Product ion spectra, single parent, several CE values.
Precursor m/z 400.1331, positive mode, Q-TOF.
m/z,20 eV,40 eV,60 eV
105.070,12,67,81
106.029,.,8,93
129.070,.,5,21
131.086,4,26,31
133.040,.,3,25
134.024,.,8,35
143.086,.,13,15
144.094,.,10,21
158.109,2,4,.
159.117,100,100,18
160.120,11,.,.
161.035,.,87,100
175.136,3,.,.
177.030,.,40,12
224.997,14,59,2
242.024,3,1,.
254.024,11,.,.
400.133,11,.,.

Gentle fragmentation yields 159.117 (C12H15+) as the main ion, while stronger fragmentation makes 161.035 (C8H5N2O2+) the main ion.
Question: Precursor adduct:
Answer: [M+H]+
Question: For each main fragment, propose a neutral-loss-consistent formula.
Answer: 224.997 C8H5N2O4S+, 161.035 C8H5N2O2+, 159.117 C12H15+, 144.094 C11H12+, 143.086 C11H11+, 133.040 C7H5N2O+, 131.086 C10H11+, 129.070 C10H9+
Question: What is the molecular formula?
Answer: C20H21N3O4S
Question: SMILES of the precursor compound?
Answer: Cc1ccc(C2CCCCN2S(=O)(=O)c2ccc3[nH]c(=O)[nH]c(=O)c3c2)cc1
